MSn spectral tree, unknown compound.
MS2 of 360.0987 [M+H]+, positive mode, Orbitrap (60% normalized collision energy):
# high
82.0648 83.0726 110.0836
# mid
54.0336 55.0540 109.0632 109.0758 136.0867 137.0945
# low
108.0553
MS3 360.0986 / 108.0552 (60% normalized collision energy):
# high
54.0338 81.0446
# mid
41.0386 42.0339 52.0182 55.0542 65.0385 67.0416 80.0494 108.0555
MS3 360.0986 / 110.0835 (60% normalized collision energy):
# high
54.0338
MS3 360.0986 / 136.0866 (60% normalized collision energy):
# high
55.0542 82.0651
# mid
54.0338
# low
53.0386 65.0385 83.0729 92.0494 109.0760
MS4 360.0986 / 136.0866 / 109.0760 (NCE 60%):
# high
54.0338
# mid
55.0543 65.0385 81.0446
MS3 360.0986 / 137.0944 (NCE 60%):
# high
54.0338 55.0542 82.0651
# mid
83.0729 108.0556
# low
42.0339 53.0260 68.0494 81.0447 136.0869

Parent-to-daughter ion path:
C15H17F3N3O2S+, minus C10H11F3O2S gives C5H6N3+
C15H17F3N3O2S+, minus C9H7F3NO2S gives C6H10N2+
C15H17F3N3O2S+, minus C8H7F3O2S gives C7H10N3+, minus CHN gives C6H9N2+
C15H17F3N3O2S+, minus C8H6F3O2S gives C7H11N3+
Write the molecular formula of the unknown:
C15H16F3N3O2S
Annotation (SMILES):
O=S(=O)(Nc1cnn2c1CCCC2)c1ccc(CC(F)(F)F)cc1
